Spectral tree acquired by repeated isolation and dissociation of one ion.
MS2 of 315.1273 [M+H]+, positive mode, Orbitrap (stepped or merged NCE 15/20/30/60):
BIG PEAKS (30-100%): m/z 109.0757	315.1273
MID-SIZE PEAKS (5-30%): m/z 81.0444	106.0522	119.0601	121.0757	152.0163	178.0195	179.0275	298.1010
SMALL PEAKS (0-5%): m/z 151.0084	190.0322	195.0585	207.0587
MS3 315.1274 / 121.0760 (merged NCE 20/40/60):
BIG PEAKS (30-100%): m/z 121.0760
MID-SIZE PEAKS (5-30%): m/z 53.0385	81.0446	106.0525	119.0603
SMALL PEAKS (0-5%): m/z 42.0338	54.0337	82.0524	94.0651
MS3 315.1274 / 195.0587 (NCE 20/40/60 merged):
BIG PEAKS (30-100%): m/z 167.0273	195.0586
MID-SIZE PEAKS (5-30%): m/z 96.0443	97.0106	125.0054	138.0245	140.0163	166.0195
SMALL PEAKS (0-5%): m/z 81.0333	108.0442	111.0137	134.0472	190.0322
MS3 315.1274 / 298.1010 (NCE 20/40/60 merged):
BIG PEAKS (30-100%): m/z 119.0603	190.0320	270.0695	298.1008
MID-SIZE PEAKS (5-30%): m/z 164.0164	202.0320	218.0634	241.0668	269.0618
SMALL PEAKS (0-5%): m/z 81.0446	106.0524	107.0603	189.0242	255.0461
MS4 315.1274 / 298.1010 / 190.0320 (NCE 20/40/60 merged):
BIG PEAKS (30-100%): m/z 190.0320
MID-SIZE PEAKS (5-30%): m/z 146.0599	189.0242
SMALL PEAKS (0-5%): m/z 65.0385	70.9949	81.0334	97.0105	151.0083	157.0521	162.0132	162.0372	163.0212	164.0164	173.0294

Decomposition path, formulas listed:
C16H19N4OS+, minus C9H10N2OS gives C7H9N2+
C16H19N4OS+, minus C7H8N2 gives C9H11N2OS+
C16H19N4OS+, minus H3N gives C16H16N3OS+, minus C6H8N2 gives C10H8NOS+
{"formula": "C16H18N4OS", "smiles": "CCOc1ccc2nc(N3CC(Cn4ccnc4)C3)sc2c1", "name": "6-ethoxy-2-{3-[(1H-imidazol-1-yl)methyl]azetidin-1-yl}-1,3-benzothiazole"}
